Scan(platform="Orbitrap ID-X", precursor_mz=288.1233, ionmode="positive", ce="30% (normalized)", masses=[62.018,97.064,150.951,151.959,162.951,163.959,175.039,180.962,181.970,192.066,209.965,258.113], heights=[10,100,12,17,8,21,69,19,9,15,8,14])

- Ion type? [M+H-H2O]+
- Neutral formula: C16H19NO5
- Determine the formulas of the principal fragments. 192.066 C10H10NO3+; 175.039 C10H7O3+; 97.064 C6H9O+
- Precursor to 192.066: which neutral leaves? C6H8O
- Notes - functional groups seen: amide, alcohol, methoxy, benzene ring, furan
- What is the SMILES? COc1cccc2cc(C(=O)NCC3(O)CCOCC3)oc12
